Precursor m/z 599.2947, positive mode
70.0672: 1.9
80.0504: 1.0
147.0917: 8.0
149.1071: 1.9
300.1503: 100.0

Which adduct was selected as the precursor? [2M+H]+
Which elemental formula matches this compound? C17H18FN3O
Assigned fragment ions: 300.1503 C17H19FN3O+, 147.0917 C9H11N2+
Double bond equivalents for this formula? 10
Which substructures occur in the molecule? urea; benzene ring; pyridine; pyrrolidine; aryl fluoride
2D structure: O=C(NCc1ccccc1F)N1CCCC1c1ccncc1
MS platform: Bruker timsTOF Pro 2
Which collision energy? 20/40/60 eV combined
Collision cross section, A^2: 239.8
